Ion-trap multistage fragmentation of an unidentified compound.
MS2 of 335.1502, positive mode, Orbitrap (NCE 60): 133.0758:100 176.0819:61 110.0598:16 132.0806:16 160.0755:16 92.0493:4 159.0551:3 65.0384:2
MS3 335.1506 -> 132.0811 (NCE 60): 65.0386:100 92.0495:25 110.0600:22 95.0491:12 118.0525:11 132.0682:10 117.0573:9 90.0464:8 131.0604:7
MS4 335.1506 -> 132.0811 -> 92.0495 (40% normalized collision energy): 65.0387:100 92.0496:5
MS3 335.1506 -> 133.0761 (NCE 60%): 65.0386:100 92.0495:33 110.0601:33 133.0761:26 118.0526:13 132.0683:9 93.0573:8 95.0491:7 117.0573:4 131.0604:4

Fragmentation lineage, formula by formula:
C19H19N4O2+ -(C10H9N3O2)-> C9H10N+ -(C3H4)-> C6H6N+
C19H19N4O2+ -(C11H10N2O2)-> C8H9N2+
1. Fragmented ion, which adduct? [M+H]+
2. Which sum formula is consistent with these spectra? C19H18N4O2
3. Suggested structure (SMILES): O=C1Cc2cc(C(C)NC(=O)c3cnc4ccc(C)cn34)ccc2N1
4. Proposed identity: 6-methyl-N-[1-(2-oxo-2,3-dihydro-1H-indol-5-yl)ethyl]imidazo[1,2-a]pyridine-3-carboxamide
